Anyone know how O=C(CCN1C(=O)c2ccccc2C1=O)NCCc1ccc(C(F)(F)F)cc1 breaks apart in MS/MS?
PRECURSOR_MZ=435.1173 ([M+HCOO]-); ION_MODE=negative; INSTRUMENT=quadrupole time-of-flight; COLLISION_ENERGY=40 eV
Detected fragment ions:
Strong (above 30% of base peak): 146.024 [C8H4NO2-]
Medium (5-30%): 159.042; 120.043
CCS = 195.7
